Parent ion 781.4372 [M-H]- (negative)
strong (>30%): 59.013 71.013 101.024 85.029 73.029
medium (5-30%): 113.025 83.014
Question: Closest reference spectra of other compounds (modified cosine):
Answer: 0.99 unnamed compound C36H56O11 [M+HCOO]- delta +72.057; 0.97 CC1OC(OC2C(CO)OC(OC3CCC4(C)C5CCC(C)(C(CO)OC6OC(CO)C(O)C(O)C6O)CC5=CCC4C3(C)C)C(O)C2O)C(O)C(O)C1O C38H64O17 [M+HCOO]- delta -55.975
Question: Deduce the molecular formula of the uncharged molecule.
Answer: C41H66O14
Question: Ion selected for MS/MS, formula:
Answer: C41H65O14-
Question: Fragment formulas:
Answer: 101.024 C4H5O3-; 85.029 C4H5O2-; 73.029 C3H5O2-; 71.013 C3H3O2-; 59.013 C2H3O2-
Question: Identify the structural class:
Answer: Steroids and steroid derivatives / Steroidal glycosides
Question: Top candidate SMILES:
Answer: CC(=CCCC(C)C1CC(O)C2(C)C3CCC4C(C)(C)C(OC5OCC(O)C(O)C5OC5OC(CO)C(O)C(O)C5O)CCC45CC35CC(O)C12C)C(=O)O
Question: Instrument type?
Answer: Orbitrap ID-X
Question: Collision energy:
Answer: NCE 60
